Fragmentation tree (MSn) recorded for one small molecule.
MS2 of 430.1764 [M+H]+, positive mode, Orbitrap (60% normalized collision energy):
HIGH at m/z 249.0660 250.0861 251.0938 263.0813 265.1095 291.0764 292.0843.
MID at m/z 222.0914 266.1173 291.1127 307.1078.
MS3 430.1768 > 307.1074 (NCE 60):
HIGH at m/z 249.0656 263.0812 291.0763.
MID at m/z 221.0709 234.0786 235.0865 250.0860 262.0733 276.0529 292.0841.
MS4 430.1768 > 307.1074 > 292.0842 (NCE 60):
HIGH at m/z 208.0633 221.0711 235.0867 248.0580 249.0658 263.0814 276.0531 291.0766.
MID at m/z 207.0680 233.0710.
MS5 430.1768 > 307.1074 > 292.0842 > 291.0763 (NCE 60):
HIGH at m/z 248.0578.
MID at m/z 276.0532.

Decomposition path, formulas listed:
C25H24N3O4+ -(C7H9NO)-> C18H15N2O3+ -(CH3)-> C17H12N2O3+ -(H)-> C17H11N2O3+
Formula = C25H23N3O4
Smiles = COc1ccc(-c2cc(C(=O)NN=C(C)c3ccc(C)o3)c3ccccc3n2)c(OC)c1
